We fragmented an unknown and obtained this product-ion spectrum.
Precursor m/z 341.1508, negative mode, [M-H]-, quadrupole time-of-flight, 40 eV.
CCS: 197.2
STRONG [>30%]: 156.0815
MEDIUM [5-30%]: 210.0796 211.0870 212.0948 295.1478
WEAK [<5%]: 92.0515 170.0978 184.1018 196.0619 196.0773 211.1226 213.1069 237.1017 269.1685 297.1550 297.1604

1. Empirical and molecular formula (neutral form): C19H22N2O4
2. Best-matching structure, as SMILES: Cc1ccc2nc(C)c(C(=O)N(CC(=O)O)C3CCOCC3)cc2c1
